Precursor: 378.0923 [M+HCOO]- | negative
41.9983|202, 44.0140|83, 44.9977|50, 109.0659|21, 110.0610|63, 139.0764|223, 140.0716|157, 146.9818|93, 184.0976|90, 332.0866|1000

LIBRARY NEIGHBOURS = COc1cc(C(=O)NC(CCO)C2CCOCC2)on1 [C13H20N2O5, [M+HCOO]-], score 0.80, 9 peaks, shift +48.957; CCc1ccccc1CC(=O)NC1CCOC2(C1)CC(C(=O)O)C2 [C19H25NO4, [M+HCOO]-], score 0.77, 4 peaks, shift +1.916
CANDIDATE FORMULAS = C15H18ClF2NO3 (-0.7 ppm), C11H11N9O4 (+2.1 ppm), C17H20NO2PS (-3.4 ppm), C16H13F2N3O3 (+4.8 ppm); 37 CHNOPSFCl formulas within 5 ppm
FORMULA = C15H18ClF2NO3
GROUPS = amide, alcohol, benzene ring, aryl fluoride, aryl chloride
SMILES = O=C(NC(CCO)C1CCOCC1)c1cc(F)c(F)cc1Cl
INSTRUMENT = Orbitrap ID-X, MSn scans merged into one pseudo-MS2
COLLISION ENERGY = NCE 15/20/40/60 merged
